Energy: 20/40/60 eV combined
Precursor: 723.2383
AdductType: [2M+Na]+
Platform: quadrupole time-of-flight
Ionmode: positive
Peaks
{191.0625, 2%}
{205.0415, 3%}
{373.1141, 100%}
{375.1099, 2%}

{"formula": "C16H22N4OS2", "name": "N-[2-(2-ethyl-1,3-thiazol-4-yl)ethyl]-4-(1,3-thiazol-2-yl)piperidine-1-carboxamide", "smiles": "CCc1nc(CCNC(=O)N2CCC(c3nccs3)CC2)cs1"}
